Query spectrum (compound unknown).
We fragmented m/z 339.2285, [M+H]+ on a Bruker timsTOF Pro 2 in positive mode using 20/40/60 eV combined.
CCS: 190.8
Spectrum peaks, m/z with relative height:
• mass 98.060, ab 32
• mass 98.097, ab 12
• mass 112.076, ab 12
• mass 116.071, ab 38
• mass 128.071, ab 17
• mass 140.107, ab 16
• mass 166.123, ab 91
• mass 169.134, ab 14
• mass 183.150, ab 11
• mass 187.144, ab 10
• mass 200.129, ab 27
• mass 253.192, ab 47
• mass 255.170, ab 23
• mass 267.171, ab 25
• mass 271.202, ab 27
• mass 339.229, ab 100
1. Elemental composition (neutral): C18H30N2O4
2. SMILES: CC1(C)CN(C(=O)C2CC2)CCN1C(=O)CCOC1CCOCC1
